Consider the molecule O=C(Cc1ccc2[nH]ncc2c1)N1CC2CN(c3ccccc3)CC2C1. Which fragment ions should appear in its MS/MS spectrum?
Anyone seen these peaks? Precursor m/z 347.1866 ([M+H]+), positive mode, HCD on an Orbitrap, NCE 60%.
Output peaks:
+++ (above 30% of base peak) | 120.0805 [C8H10N+]; 131.0601 [C8H7N2+]
++ (5-30%) | 44.0493 [C2H6N+]; 144.0805 [C10H10N+]; 187.1230 [C12H15N2+]; 189.1387 [C12H17N2+]
+ (below 5%) | 58.0649 [C3H8N+]; 82.0648 [C5H8N+]; 104.0491 [C7H6N+]; 106.0648 [C7H8N+]; 158.0962 [C11H12N+]
